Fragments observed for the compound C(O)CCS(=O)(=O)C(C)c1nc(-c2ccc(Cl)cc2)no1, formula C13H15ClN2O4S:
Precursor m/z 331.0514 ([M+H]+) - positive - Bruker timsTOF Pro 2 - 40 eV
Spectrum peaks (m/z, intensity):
**HIGH** 110.999 [C6H4Cl+] / 118.980 / 152.014 [C10H2NO+] / 153.021 [C7H6ClN2+]
**MID** 118.051 / 126.012 / 161.026
